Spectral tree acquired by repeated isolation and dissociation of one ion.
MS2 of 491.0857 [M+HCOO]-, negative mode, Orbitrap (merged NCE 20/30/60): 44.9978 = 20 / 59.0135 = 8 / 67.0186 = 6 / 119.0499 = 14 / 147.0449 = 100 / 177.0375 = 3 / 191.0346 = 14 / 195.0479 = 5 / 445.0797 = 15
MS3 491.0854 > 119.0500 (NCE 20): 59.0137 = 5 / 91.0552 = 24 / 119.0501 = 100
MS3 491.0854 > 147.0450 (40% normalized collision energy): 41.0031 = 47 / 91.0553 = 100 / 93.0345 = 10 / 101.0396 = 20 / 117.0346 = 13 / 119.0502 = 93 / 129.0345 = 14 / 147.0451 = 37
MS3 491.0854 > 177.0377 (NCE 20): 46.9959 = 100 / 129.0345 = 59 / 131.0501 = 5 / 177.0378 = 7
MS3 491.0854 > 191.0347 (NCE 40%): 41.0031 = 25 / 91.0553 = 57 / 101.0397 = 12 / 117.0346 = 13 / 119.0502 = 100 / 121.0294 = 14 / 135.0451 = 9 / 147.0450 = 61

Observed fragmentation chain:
C19H23O13S- -(C11H16O12S)-> C8H7O-
C19H23O13S- -(C10H16O11S)-> C9H7O2-
C19H23O13S- -(C9H14O12)-> C10H9OS-
C19H23O13S- -(C9H16O9S)-> C10H7O4-
FORMULA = C18H22O11S
NP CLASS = Terpenoids; Monoterpenoids
NAME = Paederoside
SMILES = CSC(=O)OCC1=CC2OC(=O)C3=COC(OC4OC(CO)C(O)C(O)C4O)C1C32
MAIN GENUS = Paederia
